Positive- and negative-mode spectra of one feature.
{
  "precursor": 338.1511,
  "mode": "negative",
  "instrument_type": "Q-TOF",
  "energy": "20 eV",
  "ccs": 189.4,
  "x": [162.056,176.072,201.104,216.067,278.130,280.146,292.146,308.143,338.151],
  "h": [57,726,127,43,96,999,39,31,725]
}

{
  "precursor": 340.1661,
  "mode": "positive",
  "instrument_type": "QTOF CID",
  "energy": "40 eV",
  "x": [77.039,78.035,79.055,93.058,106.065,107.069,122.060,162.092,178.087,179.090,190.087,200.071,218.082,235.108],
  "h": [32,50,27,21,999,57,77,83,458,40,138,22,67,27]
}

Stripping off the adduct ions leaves 339.1584 from 338.1511 as [M-H]-; 339.1588 from 340.1661 as [M+H]+.
Formula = C19H21N3O3
Fragments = from the [M-H]- precursor, 280.146 C17H18N3O-; 278.130 C17H16N3O-; 201.104 C12H13N2O-; 176.072 C10H10NO2-; 162.056 C9H8NO2-
Smiles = c1(OCC(=O)NC(C)c2cccnc2)cccc(N2CCCC2=O)c1
